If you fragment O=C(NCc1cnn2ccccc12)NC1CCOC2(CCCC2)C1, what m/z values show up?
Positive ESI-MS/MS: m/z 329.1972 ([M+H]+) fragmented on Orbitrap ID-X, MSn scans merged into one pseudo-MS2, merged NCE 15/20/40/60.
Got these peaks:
strong (>30%): 65.039 [C5H5+] 104.049 110.060 [C6H8NO+] 119.060 [C7H7N2+] 131.060 [C8H7N2+]
medium (5-30%): 51.023 [C4H3+] 78.034 [C5H4N+] 92.049 [C6H6N+] 96.044 [C5H6NO+]
weak (<5%): 74.060 [C3H8NO+] 191.092 [C9H11N4O+]
